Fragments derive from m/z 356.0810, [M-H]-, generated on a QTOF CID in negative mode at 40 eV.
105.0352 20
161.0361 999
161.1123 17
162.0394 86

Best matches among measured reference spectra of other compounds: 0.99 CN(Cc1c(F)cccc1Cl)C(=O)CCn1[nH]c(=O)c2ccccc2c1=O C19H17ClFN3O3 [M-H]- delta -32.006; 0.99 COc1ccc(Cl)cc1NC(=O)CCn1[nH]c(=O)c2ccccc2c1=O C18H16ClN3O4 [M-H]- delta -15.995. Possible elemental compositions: C9H18ClFN7O3P (+0.4 ppm), C18H16ClN3O3 (+0.7 ppm), C15H17ClFN3O4 (-2.5 ppm), C10H20ClN5O5S (+2.5 ppm), C8H19F3N3O7P (-8.4 ppm); 101 CHNOPSFCl formulas within 10 ppm. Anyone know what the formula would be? C18H16ClN3O3. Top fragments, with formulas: 161.0361 C8H5N2O2-. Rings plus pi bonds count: 12. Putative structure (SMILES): O=C(CCn1[nH]c(=O)c2ccccc2c1=O)NCc1cccc(Cl)c1.
